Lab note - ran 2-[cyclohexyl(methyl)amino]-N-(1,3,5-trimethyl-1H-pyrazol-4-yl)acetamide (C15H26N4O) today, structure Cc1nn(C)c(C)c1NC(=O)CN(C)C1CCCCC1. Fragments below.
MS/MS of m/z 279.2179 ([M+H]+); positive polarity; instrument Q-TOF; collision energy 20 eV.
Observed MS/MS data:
126.103 46 C6H12N3+
126.129 37 C8H16N+
197.141 61 C9H17N4O+
279.218 100 C15H27N4O+
